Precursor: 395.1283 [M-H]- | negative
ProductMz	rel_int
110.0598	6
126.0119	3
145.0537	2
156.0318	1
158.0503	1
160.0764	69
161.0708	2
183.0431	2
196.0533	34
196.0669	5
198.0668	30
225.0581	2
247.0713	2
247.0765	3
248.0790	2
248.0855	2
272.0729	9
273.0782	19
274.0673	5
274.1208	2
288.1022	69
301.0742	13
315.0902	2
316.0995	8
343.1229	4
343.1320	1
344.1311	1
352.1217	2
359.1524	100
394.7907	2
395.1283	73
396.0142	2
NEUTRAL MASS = 396.1353
FORMULA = C21H21ClN4O2
FRAGMENTS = 359.1524 C21H19N4O2-, 196.0533 C10H11ClNO-, 160.0764 C10H10NO-
RDBE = 13
GROUPS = amide; benzene ring; pyrazole; aryl chloride
NAME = 2-chloro-N-(3-methyl-1-phenyl-1H-pyrazol-5-yl)-5-(2-methylpropanamido)benzamide
SMILES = Cc1cc(NC(=O)c2cc(NC(=O)C(C)C)ccc2Cl)n(-c2ccccc2)n1
INSTRUMENT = Bruker timsTOF Pro 2
COLLISION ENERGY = 40 eV
CCS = 202.8
